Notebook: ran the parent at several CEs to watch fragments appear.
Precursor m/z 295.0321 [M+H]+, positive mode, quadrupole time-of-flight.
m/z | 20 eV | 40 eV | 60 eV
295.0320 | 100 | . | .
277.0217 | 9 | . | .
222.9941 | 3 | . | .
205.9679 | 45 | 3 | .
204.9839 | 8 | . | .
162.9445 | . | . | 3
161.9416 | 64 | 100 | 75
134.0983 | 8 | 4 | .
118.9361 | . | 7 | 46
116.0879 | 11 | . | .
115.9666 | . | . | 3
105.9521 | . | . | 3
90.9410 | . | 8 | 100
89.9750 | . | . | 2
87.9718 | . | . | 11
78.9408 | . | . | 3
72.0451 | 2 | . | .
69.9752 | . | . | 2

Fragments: 205.9679 C6H5ClNO3S+; 161.9416 C4HClNO2S+; 116.0879 C6H11FN+
Formula: C10H12ClFN2O3S
Smiles: O=C(c1snc(O)c1Cl)N1CCOC(CCF)C1
